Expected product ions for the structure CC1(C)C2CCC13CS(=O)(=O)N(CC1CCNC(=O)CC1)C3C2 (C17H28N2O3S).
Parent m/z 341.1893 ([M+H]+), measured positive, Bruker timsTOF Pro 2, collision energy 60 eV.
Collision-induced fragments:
major: [82.066 [C5H8N+],91.055 [C7H7+],93.071 [C7H9+],107.086 [C8H11+]]
moderate: [77.039 [C6H5+],79.055 [C6H7+],80.051 [C5H6N+],81.070 [C6H9+],105.070 [C8H9+],126.092 [C7H12NO+],135.044]
CCS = 174.4
